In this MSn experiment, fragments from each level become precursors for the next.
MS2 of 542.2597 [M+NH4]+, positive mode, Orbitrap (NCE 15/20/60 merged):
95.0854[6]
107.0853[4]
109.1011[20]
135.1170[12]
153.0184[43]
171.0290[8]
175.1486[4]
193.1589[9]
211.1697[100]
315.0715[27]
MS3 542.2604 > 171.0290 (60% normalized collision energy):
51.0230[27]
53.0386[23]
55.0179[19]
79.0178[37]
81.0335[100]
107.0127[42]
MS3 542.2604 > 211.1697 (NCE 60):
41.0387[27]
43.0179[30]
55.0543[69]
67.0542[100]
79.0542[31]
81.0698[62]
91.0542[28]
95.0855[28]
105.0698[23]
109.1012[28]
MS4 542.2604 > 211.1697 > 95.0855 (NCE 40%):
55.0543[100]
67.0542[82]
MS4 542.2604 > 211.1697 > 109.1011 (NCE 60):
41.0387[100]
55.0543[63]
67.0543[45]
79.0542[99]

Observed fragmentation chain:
C26H40NO11+ -(C19H33NO6)-> C7H7O5+
C26H40NO11+ -(C13H17NO9)-> C13H23O2+ -(C6H12O2)-> C7H11+
C26H40NO11+ -(C13H17NO9)-> C13H23O2+ -(C5H10O2)-> C8H13+
1. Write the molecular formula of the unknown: C26H36O11
2. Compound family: Fatty acyl glycosides
3. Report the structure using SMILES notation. CC1=CC(=O)CC(C)(C)C1CCC(C)OC1OC(COC(=O)c2cc(O)c(O)c(O)c2)C(O)C(O)C1O
